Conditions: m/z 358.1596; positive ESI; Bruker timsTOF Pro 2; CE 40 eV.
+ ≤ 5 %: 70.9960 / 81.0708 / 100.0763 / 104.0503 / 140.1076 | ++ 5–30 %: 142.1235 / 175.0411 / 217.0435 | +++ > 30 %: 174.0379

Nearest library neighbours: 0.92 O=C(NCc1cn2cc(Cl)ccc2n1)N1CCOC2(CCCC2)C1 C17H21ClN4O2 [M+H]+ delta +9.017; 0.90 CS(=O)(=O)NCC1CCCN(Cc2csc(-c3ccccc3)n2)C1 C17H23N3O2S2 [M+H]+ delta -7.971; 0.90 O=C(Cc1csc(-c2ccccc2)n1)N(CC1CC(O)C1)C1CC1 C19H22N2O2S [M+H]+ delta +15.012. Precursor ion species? [M+H]+. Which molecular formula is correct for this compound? C19H23N3O2S. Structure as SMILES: CC1(C2CC2)CN(C(=O)NCc2csc(-c3ccccc3)n2)CCO1.
